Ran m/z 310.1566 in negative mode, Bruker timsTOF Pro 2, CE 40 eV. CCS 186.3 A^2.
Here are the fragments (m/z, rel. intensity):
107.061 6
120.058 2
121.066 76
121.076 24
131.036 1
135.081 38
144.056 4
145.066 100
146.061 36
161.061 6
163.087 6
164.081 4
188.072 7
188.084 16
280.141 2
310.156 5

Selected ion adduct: [M-H]-
Monoisotopic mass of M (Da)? 311.1634
Formula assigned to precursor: C18H20N3O2-
Determine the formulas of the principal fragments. 146.061 C9H8NO-; 145.066 C10H9O-; 135.081 C9H11O-; 121.076 C7H9N2-; 121.066 C8H9O-
Identify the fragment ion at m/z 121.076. C7H9N2-
The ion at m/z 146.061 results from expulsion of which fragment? C9H12N2O
What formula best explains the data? C18H21N3O2
What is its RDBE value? 10
Structural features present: amide; benzene ring; pyrazole
Best-matching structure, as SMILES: Cc1ccc2c(c1C)OCC2NC(=O)c1cc(C2CC2)nn1C
